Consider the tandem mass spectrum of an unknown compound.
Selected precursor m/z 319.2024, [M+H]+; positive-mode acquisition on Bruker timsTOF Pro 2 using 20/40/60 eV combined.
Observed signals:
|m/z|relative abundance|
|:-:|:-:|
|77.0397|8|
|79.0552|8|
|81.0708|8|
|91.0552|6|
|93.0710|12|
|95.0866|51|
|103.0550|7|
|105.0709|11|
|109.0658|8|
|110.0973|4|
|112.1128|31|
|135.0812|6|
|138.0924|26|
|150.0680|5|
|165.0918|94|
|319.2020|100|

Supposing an [M+H]+ ion, M works out to 319.2024 - 1.0073 = 318.1951 Da.
A 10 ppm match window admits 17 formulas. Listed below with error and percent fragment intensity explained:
C11H26N8OS +0.3 ppm, 96%
C18H26N2O3 +2.5 ppm, 100%
C12H27N6O2P +5.7 ppm, 96%
C11H23FN8O2 +7.3 ppm, 98%
C13H24F2N6O -8.9 ppm, 96%
With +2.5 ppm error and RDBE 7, C18H26N2O3 fits the fragments better than the alternatives.
So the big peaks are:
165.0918 C10H13O2+, loss of C8H14N2O
138.0924 C8H12NO+, loss of C10H15NO2
112.1128 C7H14N+, loss of C11H13NO3
105.0709 C8H9+, loss of C10H18N2O3
95.0866 C7H11+, loss of C11H16N2O3
93.0710 C7H9+, loss of C11H18N2O3
81.0708 C6H9+, loss of C12H18N2O3
Record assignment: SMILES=C(Cc1ccc(OC)cc1OC)NC(=O)N1CCC2(CCC2)C1; formula=C18H26N2O3
